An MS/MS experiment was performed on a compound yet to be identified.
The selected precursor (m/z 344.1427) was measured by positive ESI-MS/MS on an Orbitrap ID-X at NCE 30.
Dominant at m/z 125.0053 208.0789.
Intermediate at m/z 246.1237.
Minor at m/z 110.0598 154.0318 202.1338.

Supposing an [M+H]+ ion, M works out to 344.1427 - 1.0073 = 343.1354 Da.
Mass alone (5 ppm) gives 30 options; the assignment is C18H21N3O2S, error -0.1 ppm, RDBE 10.
With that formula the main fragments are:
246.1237 C13H16N3O2+, loss of C5H6S
208.0789 C11H14NOS+, loss of C7H8N2O
125.0053 C6H5OS+, loss of C12H17N3O
110.0598 C6H8NO+, loss of C12H14N2OS
Identified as Cc1csc(C(=O)N2CCC(COc3ccc(C4CC4)nn3)C2)c1 (molecular formula C18H21N3O2S).
